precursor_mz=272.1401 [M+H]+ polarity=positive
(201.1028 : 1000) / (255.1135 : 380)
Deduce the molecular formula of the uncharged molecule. C15H17N3O2
Write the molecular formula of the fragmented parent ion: C15H18N3O2+
Assigned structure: c1(-c2nn(CCC(N)=O)c(=O)cc2C)ccc(C)cc1
Which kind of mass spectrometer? Bruker timsTOF Pro 2
CE: 20 eV
